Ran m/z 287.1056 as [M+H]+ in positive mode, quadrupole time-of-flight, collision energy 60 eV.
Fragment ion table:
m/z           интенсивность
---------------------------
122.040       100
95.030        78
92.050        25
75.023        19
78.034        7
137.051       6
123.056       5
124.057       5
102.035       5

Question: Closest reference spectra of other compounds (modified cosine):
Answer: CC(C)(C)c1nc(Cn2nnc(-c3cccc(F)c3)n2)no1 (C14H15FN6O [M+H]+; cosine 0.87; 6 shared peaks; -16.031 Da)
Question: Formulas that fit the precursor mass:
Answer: C13H11FN6O (+1.7 ppm), C9H20Cl2N4O2 (+7.0 ppm), C15H20ClFS (+8.7 ppm), C7H16ClFN6O3 (+9.4 ppm); 40 CHNOPSFCl formulas within 10 ppm
Question: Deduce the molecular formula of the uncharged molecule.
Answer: C13H11FN6O
Question: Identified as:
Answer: 2-[(5-cyclopropyl-1,2,4-oxadiazol-3-yl)methyl]-5-(3-fluorophenyl)-2H-1,2,3,4-tetrazole
Question: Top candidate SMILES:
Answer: Fc1cccc(-c2nnn(Cc3noc(C4CC4)n3)n2)c1
